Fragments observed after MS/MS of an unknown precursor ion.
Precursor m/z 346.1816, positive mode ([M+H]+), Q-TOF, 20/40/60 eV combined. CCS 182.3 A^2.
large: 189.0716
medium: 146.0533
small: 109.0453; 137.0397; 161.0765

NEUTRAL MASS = 345.1740
PRECURSOR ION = C20H25FNO3+
FRAGMENTS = 189.0716 C12H10FO+; 146.0533 C10H7F+
DIAGNOSTIC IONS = 109.0453 = fluorobenzyl
FORMULA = C20H24FNO3
RDBE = 9
GROUPS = carboxylic acid, tertiary amine, benzene ring, piperidine, furan, aryl fluoride
SMILES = C1CC(CCC(=O)O)CN(Cc2ccc(-c3ccc(F)cc3C)o2)C1
